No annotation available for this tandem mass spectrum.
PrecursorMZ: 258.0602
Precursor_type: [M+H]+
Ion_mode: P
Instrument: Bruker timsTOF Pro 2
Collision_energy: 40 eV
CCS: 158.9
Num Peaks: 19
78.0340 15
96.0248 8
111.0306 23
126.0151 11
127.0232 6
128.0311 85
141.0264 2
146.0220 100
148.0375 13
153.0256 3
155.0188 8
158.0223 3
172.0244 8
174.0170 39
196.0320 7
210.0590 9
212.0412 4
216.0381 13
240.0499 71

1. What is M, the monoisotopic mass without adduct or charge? 257.0524
2. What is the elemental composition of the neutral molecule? C9H6F3N5O
3. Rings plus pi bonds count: 8
4. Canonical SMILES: O=C(Nc1nnc[nH]1)c1ccc(C(F)(F)F)nc1
